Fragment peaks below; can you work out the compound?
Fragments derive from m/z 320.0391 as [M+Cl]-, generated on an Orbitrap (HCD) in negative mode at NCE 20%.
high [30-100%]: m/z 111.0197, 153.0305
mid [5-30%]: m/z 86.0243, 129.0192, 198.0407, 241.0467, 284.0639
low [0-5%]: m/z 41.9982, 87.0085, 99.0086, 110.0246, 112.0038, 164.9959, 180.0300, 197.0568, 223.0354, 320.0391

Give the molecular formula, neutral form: C9H11N5O6
Annotation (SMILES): [N-]=[N+]=NC1(CO)OC(n2ccc(=O)[nH]c2=O)C(O)C1O
